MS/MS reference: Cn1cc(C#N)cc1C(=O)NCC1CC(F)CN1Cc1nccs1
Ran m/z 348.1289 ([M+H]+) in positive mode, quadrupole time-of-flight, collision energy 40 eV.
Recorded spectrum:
# 质荷比	相对强度
94.0657	0.260
98.0064	0.135
105.0455	0.038
114.0718	0.248
119.0610	0.291
133.0403	1.000
157.0780	0.037
199.0713	0.036
234.1042	0.063
243.1246	0.040
263.1307	0.206
